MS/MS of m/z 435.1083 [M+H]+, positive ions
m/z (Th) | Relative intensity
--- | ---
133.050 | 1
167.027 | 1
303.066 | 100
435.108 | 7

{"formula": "C17H18N6O6S", "fragments": "303.066 C12H11N6O2S+", "neutral_losses": "C5H8O4 (an anhydropentose) to 303.066", "name": "NBTGR", "smiles": "Nc1nc(SCc2ccc([N+](=O)[O-])cc2)c2ncn(C3OC(CO)C(O)C3O)c2n1", "instrument": "Orbitrap ID-X", "collision_energy": "20% (normalized)"}
